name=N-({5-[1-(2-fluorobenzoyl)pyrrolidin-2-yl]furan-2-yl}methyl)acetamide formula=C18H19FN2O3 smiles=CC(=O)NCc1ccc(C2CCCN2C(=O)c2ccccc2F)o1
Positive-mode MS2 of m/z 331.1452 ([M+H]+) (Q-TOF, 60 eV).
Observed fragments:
|Ion m/z|intensity|
|-----|-----|
|74.0163|3|
|75.0238|5|
|77.0392|5|
|79.0550|6|
|95.0297|38|
|103.0547|5|
|105.0702|8|
|120.0815|3|
|123.0251|100|
Ion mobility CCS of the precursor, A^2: 168.2
